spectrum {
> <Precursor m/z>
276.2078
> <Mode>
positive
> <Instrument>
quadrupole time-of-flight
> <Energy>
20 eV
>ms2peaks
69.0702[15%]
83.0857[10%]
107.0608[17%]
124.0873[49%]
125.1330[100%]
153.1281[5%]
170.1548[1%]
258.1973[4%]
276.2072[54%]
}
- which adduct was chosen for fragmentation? [M+H]+
- Determine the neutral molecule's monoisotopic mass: 275.1998
- Formula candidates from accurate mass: C16H25N3O (+2.8 ppm), C14H30NO2P (-3.2 ppm), C15H30ClNO (-3.9 ppm); 6 CHNOPSFCl formulas within 10 ppm
- Determine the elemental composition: C16H25N3O
- Formula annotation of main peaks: 125.1330 C9H17+, 124.0873 C6H10N3+, 107.0608 C6H7N2+, 83.0857 C6H11+, 69.0702 C5H9+
- Give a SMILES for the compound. CC1CC(C(=O)NC(C)c2cnccn2)CC(C)(C)C1
